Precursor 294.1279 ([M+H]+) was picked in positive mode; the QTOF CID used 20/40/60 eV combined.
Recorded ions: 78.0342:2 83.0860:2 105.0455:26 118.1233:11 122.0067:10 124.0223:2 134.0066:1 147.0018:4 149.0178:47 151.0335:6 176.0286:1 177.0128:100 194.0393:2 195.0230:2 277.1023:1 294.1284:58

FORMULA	C14H19N3O2S
NAME	3-amino-N-(1-hydroxy-4-methylpentan-3-yl)thieno[2,3-b]pyridine-2-carboxamide
SMILES	CC(C)C(CCO)NC(=O)c1sc2ncccc2c1N
